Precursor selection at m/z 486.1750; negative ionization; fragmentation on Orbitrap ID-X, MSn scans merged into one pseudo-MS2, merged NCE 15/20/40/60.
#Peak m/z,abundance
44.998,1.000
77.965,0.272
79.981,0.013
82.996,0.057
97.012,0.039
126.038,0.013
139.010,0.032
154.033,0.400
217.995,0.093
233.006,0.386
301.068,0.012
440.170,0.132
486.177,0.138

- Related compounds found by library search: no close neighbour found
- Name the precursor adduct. [M+HCOO]-
- Which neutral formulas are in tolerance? C19H28ClN5O5 (-2.5 ppm), C20H31N3O4S2 (+2.7 ppm), C16H31N3O9S (-3.0 ppm); 77 CHNOPSFCl formulas within 5 ppm
- Provide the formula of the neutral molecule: C20H31N3O4S2
- Determine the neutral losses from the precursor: CH2O2 (formic acid from the adduct) to 440.170
- What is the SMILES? O=S(=O)(c1cc(C(=O)N(C)C)cs1)N1CCC(C(=O)NC2CCC(C)CC2)CC1
- Name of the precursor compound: 1-{[4-(DIMETHYLCARBAMOYL)THIOPHEN-2-YL]SULFONYL}-N-(4-METHYLCYCLOHEXYL)PIPERIDINE-4-CARBOXAMIDE
